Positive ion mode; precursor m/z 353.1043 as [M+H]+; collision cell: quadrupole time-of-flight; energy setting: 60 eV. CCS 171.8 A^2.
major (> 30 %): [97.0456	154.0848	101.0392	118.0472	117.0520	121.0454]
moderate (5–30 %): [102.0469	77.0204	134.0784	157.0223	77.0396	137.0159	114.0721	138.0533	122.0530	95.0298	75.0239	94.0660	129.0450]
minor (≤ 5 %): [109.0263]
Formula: C15H17ClF4N2O. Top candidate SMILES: O=C(NCCc1ccc(F)cc1Cl)N1CCC(C(F)(F)F)CC1. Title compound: N-[2-(2-chloro-4-fluorophenyl)ethyl]-4-(trifluoromethyl)piperidine-1-carboxamide.
